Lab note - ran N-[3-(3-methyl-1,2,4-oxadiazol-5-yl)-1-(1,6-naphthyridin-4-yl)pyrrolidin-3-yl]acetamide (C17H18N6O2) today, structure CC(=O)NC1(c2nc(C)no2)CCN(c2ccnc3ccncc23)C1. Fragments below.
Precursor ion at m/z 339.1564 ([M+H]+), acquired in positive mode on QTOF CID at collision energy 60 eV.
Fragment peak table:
strong (>30%): 158.0714 [C9H8N3+]
medium (5-30%): 83.0240 [C3H3N2O+] 130.0526 [C8H6N2+] 131.0602 [C8H7N2+] 146.0714 [C8H8N3+] 157.0640 169.0765 [C11H9N2+] 170.0714 [C10H8N3+] 172.0872 [C10H10N3+] 194.0712 [C12H8N3+] 196.0867 [C12H10N3+]
weak (<5%): 110.0239
